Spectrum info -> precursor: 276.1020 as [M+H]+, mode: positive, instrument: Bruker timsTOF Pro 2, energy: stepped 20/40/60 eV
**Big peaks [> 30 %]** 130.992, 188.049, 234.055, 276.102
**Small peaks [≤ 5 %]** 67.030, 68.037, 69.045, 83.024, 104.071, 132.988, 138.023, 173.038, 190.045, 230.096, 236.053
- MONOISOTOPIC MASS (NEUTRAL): 275.0940
- Ion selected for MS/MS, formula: C10H18N3O4S+
- Top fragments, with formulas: 234.055 C7H12N3O4S+, 230.096 C9H16N3O2S+, 188.049 C6H10N3O2S+, 138.023 C3H8NO3S+, 130.992 C3H3N2O2S+
- The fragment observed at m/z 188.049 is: C6H10N3O2S+
- What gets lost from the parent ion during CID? C3H6 (propene) to 234.055, CH2O2 (formic acid (or H2O + CO)) to 230.096
- Elemental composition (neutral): C10H17N3O4S
- Degrees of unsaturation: 4
- Notes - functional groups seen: carboxylic acid; sulfonamide; pyrazole
- Canonical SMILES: CC(C(=O)O)N(C)S(=O)(=O)c1cnn(C(C)C)c1
